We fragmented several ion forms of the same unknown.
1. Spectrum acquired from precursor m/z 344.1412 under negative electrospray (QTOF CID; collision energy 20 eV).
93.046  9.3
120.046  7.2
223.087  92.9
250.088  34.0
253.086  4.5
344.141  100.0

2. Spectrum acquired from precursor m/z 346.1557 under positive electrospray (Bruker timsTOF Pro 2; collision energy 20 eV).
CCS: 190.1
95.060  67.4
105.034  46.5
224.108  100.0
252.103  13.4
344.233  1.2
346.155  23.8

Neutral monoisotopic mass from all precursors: 345.1485 from 344.1412 as [M-H]-; 345.1484 from 346.1557 as [M+H]+.
{"formula": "C21H19N3O2", "fragments": "from the [M-H]- precursor, 253.086 C14H11N3O2-, 250.088 C16H12NO2-, 223.087 C14H11N2O-, 120.046 C7H6NO-, 93.046 C5H5N2-", "smiles": "O=C(NC(Cc1ccccc1)C(=O)Nc1cccnc1)c1ccccc1"}
